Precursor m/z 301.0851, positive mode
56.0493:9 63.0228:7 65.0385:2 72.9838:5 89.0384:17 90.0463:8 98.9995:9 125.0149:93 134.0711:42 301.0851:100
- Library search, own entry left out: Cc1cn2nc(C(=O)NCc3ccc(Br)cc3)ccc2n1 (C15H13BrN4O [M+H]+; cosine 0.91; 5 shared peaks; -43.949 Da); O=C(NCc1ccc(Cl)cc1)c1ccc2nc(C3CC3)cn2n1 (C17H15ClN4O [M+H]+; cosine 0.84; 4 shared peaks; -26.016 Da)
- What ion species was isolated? [M+H]+
- Formula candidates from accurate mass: C15H13ClN4O (+0.1 ppm), C12H16N2O5S (-0.6 ppm), C14H13N4O2P (+0.7 ppm); 25 CHNOPSFCl formulas within 5 ppm
- Candidate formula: C15H13ClN4O
- Formula, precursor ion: C15H14ClN4O+
- Degree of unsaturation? 11
- Connectivity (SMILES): Cc1cn2nc(C(=O)NCc3ccccc3Cl)ccc2n1
- Instrument: Orbitrap ID-X, MSn scans merged into one pseudo-MS2
- Collision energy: stepped or merged NCE 20/40/45/60
